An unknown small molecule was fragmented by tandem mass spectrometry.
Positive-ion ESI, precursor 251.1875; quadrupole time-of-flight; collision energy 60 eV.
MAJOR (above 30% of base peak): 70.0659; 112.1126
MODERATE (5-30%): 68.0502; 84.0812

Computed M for [M+H]+: 251.1875 - 1.0073 = 250.1802
Even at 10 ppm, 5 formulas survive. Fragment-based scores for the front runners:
C10H23FN4O2 -1.1 ppm, 96%
C11H27N2O2P -3.2 ppm, 96%
C13H22N4O +3.4 ppm, 100%
C12H27ClN2O -3.9 ppm, 0%
C12H26O5 +8.8 ppm, 0%
Best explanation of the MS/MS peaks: C13H22N4O (+3.4 ppm, RDBE 5).
Given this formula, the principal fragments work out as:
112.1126 C7H14N+, loss of C6H9N3O
84.0812 C5H10N+, loss of C8H13N3O
70.0659 C4H8N+, loss of C9H15N3O; pyrrolinium (proline/pyrrolidine immonium)
68.0502 C4H6N+, loss of C9H17N3O
Substructures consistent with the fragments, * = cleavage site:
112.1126 *C1CCCN1CCC
68.0502 *C1CCCN1*
So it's CCCN1CCCC1C(=O)Nc1cc(C)nn1C, which fits C13H22N4O.
